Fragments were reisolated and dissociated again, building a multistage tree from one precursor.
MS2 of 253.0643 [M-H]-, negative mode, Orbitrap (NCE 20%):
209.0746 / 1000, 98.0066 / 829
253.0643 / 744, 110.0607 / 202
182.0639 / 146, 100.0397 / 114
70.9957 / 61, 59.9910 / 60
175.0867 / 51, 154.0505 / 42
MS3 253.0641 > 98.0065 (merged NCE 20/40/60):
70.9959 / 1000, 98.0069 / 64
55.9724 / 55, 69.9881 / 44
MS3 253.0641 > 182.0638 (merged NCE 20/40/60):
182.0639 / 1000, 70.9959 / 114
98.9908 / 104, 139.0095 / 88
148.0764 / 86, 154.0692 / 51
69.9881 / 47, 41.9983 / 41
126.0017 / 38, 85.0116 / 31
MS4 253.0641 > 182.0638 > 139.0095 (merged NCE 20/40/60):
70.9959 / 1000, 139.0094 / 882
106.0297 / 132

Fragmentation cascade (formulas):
C11H13N2O3S- -(C7H9NO3)-> C4H4NS-
C11H13N2O3S- -(C2HNO2)-> C9H12NOS- -(C3H7)-> C6H5NOS-
formula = C11H14N2O3S
smiles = O=C(c1scnc1C)N1CCCCC1C(=O)O
